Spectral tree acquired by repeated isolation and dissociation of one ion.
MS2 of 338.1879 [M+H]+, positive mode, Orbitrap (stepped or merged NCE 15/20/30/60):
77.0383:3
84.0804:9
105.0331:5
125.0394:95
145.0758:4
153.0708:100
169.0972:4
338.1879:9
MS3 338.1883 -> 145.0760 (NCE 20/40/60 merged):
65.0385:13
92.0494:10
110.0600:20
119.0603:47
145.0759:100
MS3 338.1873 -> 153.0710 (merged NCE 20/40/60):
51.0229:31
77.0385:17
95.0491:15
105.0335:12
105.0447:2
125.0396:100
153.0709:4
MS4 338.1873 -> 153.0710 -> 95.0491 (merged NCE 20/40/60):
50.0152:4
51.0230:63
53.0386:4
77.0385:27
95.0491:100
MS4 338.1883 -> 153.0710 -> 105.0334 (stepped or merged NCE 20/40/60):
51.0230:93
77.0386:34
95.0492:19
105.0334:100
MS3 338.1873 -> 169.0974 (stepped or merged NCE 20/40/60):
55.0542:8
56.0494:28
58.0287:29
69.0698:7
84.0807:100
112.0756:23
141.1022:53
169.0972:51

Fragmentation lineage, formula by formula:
C17H25FN3O3+ -(C8H16FNO3)-> C9H9N2+
C17H25FN3O3+ -(C8H15N3O2)-> C9H10FO+ -(C3H3F)-> C6H7O+
C17H25FN3O3+ -(C8H15N3O2)-> C9H10FO+ -(C2H5F)-> C7H5O+
C17H25FN3O3+ -(C9H12FNO)-> C8H13N2O2+
Formula: C17H24FN3O3
Smiles: CCOc1ccc(CNC(=O)N2CCCC(C(=O)NC)C2)cc1F
